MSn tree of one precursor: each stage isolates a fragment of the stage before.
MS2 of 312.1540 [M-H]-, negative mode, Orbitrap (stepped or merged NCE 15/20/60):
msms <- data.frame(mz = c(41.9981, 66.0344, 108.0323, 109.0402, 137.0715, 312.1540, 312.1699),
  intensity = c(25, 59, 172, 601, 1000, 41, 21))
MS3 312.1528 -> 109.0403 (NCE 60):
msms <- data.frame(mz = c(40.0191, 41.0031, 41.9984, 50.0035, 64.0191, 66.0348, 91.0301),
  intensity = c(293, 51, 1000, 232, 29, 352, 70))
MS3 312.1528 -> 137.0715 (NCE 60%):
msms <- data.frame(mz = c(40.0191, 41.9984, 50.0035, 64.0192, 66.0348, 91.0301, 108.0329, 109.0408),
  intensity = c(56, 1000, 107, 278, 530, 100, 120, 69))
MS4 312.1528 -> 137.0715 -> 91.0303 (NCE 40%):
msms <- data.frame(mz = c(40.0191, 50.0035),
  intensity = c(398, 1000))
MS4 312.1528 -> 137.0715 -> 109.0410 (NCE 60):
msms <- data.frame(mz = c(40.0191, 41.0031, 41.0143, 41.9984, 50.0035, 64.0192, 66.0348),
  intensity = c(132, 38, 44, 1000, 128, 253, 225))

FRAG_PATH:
C15H20F2N3O2- -(C10H15F2NO)-> C5H5N2O-
C15H20F2N3O2- -(C8H11F2NO)-> C7H9N2O- -(C2H6O)-> C5H3N2-
C15H20F2N3O2- -(C8H11F2NO)-> C7H9N2O- -(C2H4)-> C5H5N2O-
Formula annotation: C15H21F2N3O2
Any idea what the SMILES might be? CCOc1cccc(NC(=O)NC2(C)CCC(F)(F)CC2)n1
